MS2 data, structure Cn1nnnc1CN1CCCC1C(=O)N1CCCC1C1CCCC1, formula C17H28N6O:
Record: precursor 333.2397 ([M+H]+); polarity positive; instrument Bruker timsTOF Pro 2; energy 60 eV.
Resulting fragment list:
84.0817 100 C5H10N+
152.1439 20 C10H18N+
82.0664 18 C5H8N+
81.0709 13 C6H9+
69.0457 8
70.0661 8 C4H8N+
79.0550 6 C6H7+
93.0703 4 C7H9+
109.0765 3 C6H9N2+
Collision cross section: 179.6
